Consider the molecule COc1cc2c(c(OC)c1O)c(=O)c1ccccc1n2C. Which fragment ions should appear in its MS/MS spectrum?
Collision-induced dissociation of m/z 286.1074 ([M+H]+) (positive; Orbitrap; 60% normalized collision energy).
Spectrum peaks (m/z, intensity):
```
225.0789=1.00 "C14H11NO2+"
182.0605=0.46
197.0838=0.37 "C13H11NO+"
168.0811=0.13
253.0736=0.12 "C15H11NO3+"
196.0760=0.11 "C13H10NO+"
228.0661=0.09 "C13H10NO3+"
242.0816=0.08 "C14H12NO3+"
270.0765=0.05 "C15H12NO4+"
223.0632=0.05 "C14H9NO2+"
241.0738=0.05 "C14H11NO3+"
224.0710=0.04 "C14H10NO2+"
```
